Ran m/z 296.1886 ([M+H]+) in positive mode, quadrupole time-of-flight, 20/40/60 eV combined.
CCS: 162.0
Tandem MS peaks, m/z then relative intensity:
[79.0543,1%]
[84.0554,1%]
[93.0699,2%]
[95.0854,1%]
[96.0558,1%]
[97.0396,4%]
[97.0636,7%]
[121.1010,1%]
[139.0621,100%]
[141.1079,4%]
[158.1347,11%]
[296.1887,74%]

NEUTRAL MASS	295.1808
FORMULA	C14H22FN5O
SMILES	Cn1nncc1CNC(=O)N1C2CCC1CC(CCF)C2
